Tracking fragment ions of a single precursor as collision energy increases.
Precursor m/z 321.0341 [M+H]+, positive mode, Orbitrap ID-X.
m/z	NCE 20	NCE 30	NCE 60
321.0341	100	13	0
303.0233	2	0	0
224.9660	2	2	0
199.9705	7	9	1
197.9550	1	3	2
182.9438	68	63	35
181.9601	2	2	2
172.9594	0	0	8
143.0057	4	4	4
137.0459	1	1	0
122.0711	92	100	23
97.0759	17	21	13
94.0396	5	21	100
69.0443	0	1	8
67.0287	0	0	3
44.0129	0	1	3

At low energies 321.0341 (C13H14BrN4O+) dominates the spectrum; 94.0396 (C4H4N3+) does so at high energies.
{"fragments": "182.9438 C7H4BrO+; 122.0711 C6H8N3+; 97.0759 C5H9N2+; 94.0396 C4H4N3+", "formula": "C13H13BrN4O", "smiles": "CCn1cc(C=NNC(=O)c2ccc(Br)cc2)cn1"}
